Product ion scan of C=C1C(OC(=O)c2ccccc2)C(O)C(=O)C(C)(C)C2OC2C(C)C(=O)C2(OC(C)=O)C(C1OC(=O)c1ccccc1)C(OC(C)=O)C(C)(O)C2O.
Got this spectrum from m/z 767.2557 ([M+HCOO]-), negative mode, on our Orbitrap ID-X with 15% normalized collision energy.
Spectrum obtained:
59.013 4 C2H3O2-
121.029 100 C7H5O2-
339.123 3
357.134 8
417.156 6
